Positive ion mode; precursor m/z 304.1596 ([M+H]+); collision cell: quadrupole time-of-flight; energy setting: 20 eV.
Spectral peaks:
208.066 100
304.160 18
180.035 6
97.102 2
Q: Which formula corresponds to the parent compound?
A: C15H21N5S
Q: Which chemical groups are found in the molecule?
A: thioether
Q: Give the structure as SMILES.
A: n1ccnc(-c2nnc(SC3CCC(C)(C)C3)n2CC)c1
Q: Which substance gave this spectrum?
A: 2-{5-[(3,3-dimethylcyclopentyl)sulfanyl]-4-ethyl-4H-1,2,4-triazol-3-yl}pyrazine
